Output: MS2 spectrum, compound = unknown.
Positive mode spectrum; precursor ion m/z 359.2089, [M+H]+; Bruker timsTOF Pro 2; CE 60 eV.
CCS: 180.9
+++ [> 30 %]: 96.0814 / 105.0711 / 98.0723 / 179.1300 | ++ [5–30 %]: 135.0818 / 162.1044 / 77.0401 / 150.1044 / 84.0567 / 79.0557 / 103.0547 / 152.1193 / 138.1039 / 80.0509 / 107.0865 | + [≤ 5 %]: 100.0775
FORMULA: C19H26N4O3
SMILES: COc1ccc(C)cc1CC(=O)N1CCCC(O)(Cc2nncn2C)C1
